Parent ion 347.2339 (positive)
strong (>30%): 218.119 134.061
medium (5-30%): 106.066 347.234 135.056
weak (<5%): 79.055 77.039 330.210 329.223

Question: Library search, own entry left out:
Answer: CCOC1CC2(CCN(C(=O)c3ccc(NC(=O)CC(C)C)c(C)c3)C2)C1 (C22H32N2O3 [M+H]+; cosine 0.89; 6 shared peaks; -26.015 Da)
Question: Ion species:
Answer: [M+H]+
Question: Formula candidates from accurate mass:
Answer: C13H30N8OS (+0.9 ppm), C20H30N2O3 (+2.8 ppm), C18H27FN6 (-4.3 ppm); 20 CHNOPSFCl formulas within 10 ppm
Question: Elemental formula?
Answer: C20H30N2O3
Question: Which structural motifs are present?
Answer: amide, alcohol, benzene ring
Question: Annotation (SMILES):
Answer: C(=O)(CC(C)C)Nc1ccc(C(=O)NCC(CO)C2CCC2)cc1C
Question: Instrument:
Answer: Bruker timsTOF Pro 2
Question: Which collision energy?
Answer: 20/40/60 eV combined
Question: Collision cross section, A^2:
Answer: 197.5
